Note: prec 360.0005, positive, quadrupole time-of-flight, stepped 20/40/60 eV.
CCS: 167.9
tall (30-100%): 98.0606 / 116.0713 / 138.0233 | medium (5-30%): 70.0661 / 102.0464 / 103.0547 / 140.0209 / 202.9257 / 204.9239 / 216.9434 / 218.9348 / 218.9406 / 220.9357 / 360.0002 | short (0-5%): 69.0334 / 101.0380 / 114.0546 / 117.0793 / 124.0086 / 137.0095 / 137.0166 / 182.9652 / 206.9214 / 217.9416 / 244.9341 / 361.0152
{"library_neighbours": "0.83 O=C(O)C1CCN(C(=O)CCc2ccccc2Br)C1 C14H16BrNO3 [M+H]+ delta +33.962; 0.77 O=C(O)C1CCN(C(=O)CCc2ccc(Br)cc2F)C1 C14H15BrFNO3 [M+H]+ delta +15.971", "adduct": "[M+H]+", "formula": "C14H15BrClNO3", "fragments": "216.9434 C8H7BrCl+, 138.0233 C8H7Cl+, 116.0713 C5H10NO2+, 102.0464 C8H6+, 98.0606 C5H8NO+", "diagnostic_ions": "70.0661 = pyrrolinium (proline/pyrrolidine immonium)", "groups": "carboxylic acid, amide, benzene ring, pyrrolidine, aryl chloride, aryl bromide", "smiles": "c1(Br)ccc(Cl)cc1CCC(=O)N1CCC(C(=O)O)C1"}
